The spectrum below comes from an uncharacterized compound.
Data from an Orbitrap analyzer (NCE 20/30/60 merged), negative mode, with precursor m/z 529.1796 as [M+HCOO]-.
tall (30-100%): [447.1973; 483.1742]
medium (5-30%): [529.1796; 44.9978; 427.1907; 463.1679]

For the [M+HCOO]- case the neutral comes to 529.1796 - 44.9982 = 484.1814 Da.
formula_candidates=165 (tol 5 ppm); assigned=C25H31ClF2O5; error=-2.9 ppm; rdbe=9
Candidate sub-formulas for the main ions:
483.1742 C25H30ClF2O5-, loss of formic acid from the adduct (CH2O2)
463.1679 C25H29ClFO5-, loss of CH3FO2
447.1973 C25H29F2O5-, loss of CH3ClO2
44.9978 CHO2-, loss of C25H31ClF2O5
Each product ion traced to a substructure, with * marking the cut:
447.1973 *CC(=O)C1(OC(=O)CC)C(C)CC2C3CC(F)C4=CC(=O)C=CC4(C)C3(F)C(O)CC21C
Class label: Pregnane steroids
The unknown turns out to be Halobetasol propionate; its formula is C25H31ClF2O5 and its SMILES is CCC(=O)OC1(C(=O)CCl)C(C)CC2C3CC(F)C4=CC(=O)C=CC4(C)C3(F)C(O)CC21C.
Remember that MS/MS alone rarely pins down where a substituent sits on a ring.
